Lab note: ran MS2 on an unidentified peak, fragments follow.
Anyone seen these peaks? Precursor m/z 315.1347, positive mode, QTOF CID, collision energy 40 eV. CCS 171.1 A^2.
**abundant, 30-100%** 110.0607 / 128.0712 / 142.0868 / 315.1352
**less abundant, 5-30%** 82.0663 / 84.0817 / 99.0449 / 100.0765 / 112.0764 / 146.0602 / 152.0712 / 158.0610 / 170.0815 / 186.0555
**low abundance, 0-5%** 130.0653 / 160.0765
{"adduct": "[M+H]+", "formula": "C17H18N2O4", "smiles": "O=C(O)C1CCCN(C(=O)Cn2ccc(=O)c3ccccc32)C1"}
